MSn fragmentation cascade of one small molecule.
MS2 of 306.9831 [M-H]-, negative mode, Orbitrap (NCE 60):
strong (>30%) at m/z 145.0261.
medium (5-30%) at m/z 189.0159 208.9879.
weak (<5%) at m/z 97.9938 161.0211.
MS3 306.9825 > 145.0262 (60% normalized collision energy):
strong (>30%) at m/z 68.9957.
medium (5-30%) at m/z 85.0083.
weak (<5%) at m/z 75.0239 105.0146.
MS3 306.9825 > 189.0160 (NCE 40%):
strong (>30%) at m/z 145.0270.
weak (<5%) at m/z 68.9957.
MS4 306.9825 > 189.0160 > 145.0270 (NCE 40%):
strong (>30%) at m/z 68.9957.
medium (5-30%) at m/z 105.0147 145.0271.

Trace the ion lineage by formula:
C10H6F3N2O2S2- -(C3H2N2O2S2)-> C7H4F3-
What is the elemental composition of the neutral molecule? C10H7F3N2O2S2. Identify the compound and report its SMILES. O=S(=O)(Nc1nccs1)c1cccc(C(F)(F)F)c1.
